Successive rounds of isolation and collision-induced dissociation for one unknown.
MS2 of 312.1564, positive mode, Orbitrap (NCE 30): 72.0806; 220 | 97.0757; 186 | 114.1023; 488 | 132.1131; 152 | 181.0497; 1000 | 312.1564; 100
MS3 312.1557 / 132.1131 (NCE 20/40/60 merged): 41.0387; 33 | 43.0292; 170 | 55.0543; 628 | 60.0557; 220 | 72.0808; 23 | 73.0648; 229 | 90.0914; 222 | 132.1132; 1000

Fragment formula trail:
C14H22N3O5+, minus C9H8O4 gives C5H14N3O+
Question: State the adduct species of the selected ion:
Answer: [M+H]+
Question: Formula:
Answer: C14H21N3O5
Question: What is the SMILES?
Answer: COc1cc(C(=O)OCCCCN=C(N)N)cc(OC)c1O
Question: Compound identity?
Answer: Leonurine
